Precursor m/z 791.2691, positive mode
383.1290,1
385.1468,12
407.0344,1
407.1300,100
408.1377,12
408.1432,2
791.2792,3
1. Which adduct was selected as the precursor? [2M+Na]+
2. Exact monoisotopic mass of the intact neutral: 384.1409
3. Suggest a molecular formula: C17H19F3N4O3
4. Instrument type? Bruker timsTOF Pro 2
5. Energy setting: 20 eV
6. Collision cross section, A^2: 269.7
